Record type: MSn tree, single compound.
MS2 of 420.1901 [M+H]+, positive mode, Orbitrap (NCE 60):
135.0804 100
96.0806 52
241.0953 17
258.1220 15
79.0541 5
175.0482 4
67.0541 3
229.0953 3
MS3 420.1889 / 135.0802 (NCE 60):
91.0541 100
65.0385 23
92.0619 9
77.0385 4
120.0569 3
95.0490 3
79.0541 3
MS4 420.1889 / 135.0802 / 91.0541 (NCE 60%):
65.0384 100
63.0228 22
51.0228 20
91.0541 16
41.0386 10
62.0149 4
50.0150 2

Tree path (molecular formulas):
C22H25F3N3O2+, minus C13H14F3N3O gives C9H11O+, minus C2H4O gives C7H7+
{"formula": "C22H24F3N3O2", "smiles": "COc1ccc(CC(=O)N2CCC3CN(c4ccc(C(F)(F)F)cn4)CC32)cc1C"}
